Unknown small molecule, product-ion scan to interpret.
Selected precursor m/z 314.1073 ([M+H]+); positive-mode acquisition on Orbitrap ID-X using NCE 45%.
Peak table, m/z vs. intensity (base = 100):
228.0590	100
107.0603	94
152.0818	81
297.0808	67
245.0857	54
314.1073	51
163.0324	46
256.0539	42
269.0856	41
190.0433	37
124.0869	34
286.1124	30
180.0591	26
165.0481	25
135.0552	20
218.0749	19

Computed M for [M+H]+: 314.1073 - 1.0073 = 313.1000
Candidate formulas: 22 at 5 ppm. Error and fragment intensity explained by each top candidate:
C9H14F3N5O4 +0.8 ppm, 94%
C15H15N5OS +0.9 ppm, 100%
C14H17ClFN3O2 +2.2 ppm, 100%
C13H17FN3O3P +2.8 ppm, 84%
Fragment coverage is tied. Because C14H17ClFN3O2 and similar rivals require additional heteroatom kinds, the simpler C15H15N5OS is chosen (+0.9 ppm; RDBE 11).
Product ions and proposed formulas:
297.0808 C15H13N4OS+, loss of ammonia (H3N)
190.0433 C9H8N3S+, loss of C6H8N2O
163.0324 C8H7N2S+, loss of C7H9N3O
152.0818 C7H10N3O+, loss of C8H6N2S
107.0603 C6H7N2+, loss of C9H9N3OS
Q: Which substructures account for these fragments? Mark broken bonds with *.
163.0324 *c1ncnc2sc(C)c(C)c12
152.0818 *N1Cc2nc(C)[nH]c(=O)c2C1
Everything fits c1(C)nc2c(c(=O)[nH]1)CN(c1ncnc3sc(C)c(C)c13)C2, a C15H15N5OS molecule.
